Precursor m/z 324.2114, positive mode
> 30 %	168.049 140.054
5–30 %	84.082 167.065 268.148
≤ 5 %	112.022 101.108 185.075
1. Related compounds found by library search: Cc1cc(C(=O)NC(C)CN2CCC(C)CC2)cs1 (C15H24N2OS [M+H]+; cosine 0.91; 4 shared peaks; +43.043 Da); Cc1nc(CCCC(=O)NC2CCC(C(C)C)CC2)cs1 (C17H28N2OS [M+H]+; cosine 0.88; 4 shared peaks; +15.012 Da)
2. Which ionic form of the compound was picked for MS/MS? [M+H]+
3. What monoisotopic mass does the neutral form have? 323.2031
4. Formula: C17H29N3OS
5. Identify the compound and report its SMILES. C1CN(C(C)(C)C)CCC1NC(=O)CCCc1csc(C)n1
6. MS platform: Bruker timsTOF Pro 2
7. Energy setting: 40 eV
